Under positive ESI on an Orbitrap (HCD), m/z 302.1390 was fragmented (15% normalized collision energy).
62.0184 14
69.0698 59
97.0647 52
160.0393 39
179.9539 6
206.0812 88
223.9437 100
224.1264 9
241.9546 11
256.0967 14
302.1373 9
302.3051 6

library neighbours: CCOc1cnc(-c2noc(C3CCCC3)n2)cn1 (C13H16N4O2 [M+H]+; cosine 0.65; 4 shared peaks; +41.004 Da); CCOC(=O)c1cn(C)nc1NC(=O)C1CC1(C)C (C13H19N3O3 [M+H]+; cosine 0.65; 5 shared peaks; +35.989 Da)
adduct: [M+H]+
neutral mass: 301.1314
formula: C17H19NO4
